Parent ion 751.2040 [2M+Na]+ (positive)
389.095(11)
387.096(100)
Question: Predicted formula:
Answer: C15H19F3N2O3S
Question: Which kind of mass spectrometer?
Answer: Bruker timsTOF Pro 2
Question: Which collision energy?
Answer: 20 eV
Question: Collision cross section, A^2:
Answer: 261.7
